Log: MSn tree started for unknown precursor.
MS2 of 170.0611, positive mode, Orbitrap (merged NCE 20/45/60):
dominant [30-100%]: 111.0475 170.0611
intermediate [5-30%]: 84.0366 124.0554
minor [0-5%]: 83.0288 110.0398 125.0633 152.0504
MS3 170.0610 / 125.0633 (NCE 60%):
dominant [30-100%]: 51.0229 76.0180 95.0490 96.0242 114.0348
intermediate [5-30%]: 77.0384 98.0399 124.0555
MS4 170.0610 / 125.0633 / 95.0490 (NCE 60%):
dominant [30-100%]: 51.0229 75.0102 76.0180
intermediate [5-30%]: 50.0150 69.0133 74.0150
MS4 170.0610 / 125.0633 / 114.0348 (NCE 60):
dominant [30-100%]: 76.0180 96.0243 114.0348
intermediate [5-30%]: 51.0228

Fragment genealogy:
C8H9FNO2+, minus CHO2 gives C7H8FN+
The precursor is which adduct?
[M+H]+
Give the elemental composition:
C8H8FNO2
What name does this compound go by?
3-(5-fluoropyridin-3-yl)propanoic acid
Annotation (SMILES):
O=C(O)CCc1cncc(F)c1
